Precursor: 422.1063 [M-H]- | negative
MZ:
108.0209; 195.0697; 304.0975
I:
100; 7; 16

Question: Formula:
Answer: C18H22ClN5O3S
Question: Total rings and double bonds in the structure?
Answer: 10
Question: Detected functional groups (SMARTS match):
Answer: sulfone; aniline nitrogen; urea; benzene ring; piperazine; pyrazole; aryl chloride
Question: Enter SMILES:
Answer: O=C(Nc1ccnn1C1CCS(=O)(=O)C1)N1CCN(c2cccc(Cl)c2)CC1
Question: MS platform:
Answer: Bruker timsTOF Pro 2
Question: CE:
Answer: 40 eV
Question: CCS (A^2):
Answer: 205.1
